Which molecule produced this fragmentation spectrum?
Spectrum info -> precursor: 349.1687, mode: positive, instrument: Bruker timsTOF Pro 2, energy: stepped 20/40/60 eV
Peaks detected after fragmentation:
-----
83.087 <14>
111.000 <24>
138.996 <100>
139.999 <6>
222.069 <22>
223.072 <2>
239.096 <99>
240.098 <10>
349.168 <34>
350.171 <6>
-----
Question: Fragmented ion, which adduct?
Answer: [M+H]+
Question: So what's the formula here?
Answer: C19H25ClN2O2
Question: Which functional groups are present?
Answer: amide, benzene ring, piperidine, aryl chloride
Question: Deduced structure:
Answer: O=C(NC1CCN(C(=O)c2ccccc2Cl)CC1)C1CCCCC1
Question: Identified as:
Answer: N-[1-(2-chlorobenzoyl)piperidin-4-yl]cyclohexanecarboxamide
